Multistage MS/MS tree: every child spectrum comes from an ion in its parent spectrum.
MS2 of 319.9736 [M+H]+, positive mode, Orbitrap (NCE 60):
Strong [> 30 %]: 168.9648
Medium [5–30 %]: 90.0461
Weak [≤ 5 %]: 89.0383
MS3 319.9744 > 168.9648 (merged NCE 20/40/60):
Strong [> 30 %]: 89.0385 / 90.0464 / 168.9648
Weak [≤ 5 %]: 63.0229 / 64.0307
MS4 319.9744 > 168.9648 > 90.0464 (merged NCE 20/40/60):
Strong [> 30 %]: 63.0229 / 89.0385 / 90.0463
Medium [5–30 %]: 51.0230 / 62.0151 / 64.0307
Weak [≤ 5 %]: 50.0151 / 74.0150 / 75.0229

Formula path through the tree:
C14H11BrNOS+ -(C7H5NOS)-> C7H6Br+ -(Br)-> C7H6+
Which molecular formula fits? C14H10BrNOS. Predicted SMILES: Brc1ccc(CSc2nc3ccccc3o2)cc1.
